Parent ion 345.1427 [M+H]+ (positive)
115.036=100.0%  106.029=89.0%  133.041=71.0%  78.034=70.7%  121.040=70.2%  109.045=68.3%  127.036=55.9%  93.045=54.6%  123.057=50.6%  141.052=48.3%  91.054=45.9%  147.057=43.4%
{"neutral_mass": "344.1348", "formula": "C16H19F3N2O3", "smiles": "O=C(O)c1cccnc1N1CCC(C(F)(F)F)C2(CCOCC2)C1", "instrument": "Bruker timsTOF Pro 2", "collision_energy": "60 eV", "ccs": "168.2"}
